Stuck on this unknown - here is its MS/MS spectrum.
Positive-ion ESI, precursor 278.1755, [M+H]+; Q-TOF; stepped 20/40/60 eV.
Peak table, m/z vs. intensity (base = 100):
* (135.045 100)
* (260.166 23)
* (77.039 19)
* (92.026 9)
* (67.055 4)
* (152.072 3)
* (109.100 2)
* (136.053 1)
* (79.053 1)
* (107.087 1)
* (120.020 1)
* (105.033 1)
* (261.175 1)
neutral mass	277.1678
precursor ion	C16H24NO3+
diagnostic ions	135.045 = methylenedioxybenzyl or methoxybenzoyl; 77.039 = phenyl
formula	C16H23NO3
smiles	COc1ccccc1C(=O)NCC1(O)CCCCCC1
name	N-[(1-hydroxycycloheptyl)methyl]-2-methoxybenzamide
